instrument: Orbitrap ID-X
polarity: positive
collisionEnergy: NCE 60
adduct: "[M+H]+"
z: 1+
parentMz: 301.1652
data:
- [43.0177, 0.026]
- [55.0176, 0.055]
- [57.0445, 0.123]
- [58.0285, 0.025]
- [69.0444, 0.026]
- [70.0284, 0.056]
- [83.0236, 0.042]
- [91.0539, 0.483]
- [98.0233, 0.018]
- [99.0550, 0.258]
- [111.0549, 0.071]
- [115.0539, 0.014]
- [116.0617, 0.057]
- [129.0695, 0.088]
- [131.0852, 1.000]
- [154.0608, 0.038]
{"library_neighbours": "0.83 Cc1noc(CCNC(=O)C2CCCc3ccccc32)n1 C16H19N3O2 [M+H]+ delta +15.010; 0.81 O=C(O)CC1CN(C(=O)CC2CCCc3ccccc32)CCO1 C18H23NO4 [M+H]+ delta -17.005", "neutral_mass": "300.1586", "formula": "C16H20N4O2", "smiles": "Cc1noc(CCNC(=O)NC2CCCc3ccccc32)n1"}
